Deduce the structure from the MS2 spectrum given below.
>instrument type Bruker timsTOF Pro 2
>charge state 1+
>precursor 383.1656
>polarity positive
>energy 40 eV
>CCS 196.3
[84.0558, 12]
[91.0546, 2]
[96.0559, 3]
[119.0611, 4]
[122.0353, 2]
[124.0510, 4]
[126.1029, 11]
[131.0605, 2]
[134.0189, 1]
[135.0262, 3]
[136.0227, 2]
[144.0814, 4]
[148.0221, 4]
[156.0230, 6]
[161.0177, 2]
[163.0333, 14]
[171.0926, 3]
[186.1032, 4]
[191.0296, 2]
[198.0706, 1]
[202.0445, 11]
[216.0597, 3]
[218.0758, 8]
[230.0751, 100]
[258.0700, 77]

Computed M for [M+H]+: 383.1656 - 1.0073 = 382.1583
For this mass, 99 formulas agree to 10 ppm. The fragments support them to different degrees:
C16H23FN6O2S -1.0 ppm, 99%
C19H22N6OS +1.9 ppm, 100%
C17H27N4O2PS -2.4 ppm, 100%
Candidate C19H22N6OS preferred (+1.9 ppm, RDBE 12); candidates such as C17H27N4O2PS achieve the same coverage only with more heteroatom kinds.
Sub-formulas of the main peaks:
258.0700 C13H12N3OS+, loss of C6H11N3
230.0751 C12H12N3S+, loss of C7H11N3O
202.0445 C10H8N3S+, loss of C9H15N3O
126.1029 C6H12N3+, loss of C13H11N3OS
84.0558 C3H6N3+, loss of C16H17N3OS
Conclusion: 2-[(5-cyclopropyl-1-phenyl-1H-1,2,4-triazol-3-yl)sulfanyl]-N-[1-(propan-2-yl)-1H-pyrazol-5-yl]acetamide, C19H22N6OS, CC(C)n1nccc1NC(=O)CSc1nc(C2CC2)n(-c2ccccc2)n1.
